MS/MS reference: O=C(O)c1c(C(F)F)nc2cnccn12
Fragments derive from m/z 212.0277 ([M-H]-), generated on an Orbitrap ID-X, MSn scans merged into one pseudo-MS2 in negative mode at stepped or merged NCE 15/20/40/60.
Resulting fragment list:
dominant: [168.0372 [C7H4F2N3-] 148.0314 [C7H3FN3-] 50.0034]
intermediate: [74.0034 128.0253 [C7H2N3-]]
minor: [212.0273 [C8H4F2N3O2-] 88.0065 77.0143 42.9987]
